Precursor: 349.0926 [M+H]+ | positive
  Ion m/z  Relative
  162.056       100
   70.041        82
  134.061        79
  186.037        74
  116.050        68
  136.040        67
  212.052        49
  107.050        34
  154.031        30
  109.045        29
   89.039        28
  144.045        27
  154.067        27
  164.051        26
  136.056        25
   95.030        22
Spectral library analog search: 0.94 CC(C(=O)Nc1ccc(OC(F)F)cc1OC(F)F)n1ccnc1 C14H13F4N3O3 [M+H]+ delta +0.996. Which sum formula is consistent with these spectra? C13H12F4N4O3. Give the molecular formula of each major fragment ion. 70.041 C2H4N3+. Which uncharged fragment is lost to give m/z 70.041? C11H9F4NO3. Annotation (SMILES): CC(C(=O)Nc1ccc(OC(F)F)cc1OC(F)F)n1cncn1. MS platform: Bruker timsTOF Pro 2. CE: 60 eV. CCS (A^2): 178.9.
